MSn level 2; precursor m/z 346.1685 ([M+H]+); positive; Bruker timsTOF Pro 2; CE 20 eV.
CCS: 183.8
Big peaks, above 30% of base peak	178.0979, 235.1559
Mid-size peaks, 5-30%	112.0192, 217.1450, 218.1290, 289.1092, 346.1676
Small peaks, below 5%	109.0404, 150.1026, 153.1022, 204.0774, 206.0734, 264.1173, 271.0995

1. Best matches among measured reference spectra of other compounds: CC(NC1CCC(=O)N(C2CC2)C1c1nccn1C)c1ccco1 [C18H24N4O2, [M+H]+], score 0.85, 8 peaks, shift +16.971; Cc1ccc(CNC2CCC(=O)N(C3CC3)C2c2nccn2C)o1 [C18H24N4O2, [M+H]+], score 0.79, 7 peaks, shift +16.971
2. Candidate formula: C17H20FN5O2
3. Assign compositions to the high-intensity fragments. 289.1092 C14H14FN4O2+, 235.1559 C12H19N4O+, 218.1290 C12H16N3O+, 217.1450 C12H17N4+, 178.0979 C9H12N3O+, 112.0192 C5H3FNO+
4. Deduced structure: Cn1nccc1C1C(NC(=O)c2cc(F)c[nH]2)CCC(=O)N1C1CC1
5. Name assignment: N-[(2R,3R)-1-cyclopropyl-2-(1-methyl-1H-pyrazol-5-yl)-6-oxopiperidin-3-yl]-4-fluoro-1H-pyrrole-2-carboxamide
